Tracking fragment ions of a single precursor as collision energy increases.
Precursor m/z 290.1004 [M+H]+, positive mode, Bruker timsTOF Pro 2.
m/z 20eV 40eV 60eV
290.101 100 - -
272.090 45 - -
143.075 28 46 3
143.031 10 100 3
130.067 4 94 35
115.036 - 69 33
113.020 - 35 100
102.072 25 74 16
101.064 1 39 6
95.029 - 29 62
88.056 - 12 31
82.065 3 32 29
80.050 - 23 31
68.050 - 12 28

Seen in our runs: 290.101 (C13H15F3NO3+) tops the low-energy scan, 113.020 (C6H3F2+) tops the high-energy scan.
- Formula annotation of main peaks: 272.090 C13H13F3NO2+, 143.075 C7H10FNO+, 143.031 C7H5F2O+, 130.067 C6H9FNO+, 115.036 C6H5F2+, 113.020 C6H3F2+, 102.072 C5H9FN+, 101.064 C5H8FN+
- Molecular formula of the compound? C13H14F3NO3
- Any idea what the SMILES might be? O=C(COc1ccc(F)cc1F)N1CC(F)CC1CO
- Identified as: 2-(2,4-difluorophenoxy)-1-[(2S,4S)-4-fluoro-2-(hydroxymethyl)pyrrolidin-1-yl]ethan-1-one
